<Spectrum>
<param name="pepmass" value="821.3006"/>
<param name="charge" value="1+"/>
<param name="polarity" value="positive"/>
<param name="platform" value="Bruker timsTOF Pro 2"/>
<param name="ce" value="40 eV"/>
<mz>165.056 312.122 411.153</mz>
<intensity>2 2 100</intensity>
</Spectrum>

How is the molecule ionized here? [2M+H]+. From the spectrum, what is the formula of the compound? C20H21F3N2O4. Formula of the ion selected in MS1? C40H43F6N4O8+. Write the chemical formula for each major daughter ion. 411.153 C20H22F3N2O4+. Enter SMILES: COc1cc(OC)cc(C(=O)N(C)Cc2ccc(C(=O)NCC(F)(F)F)cc2)c1.
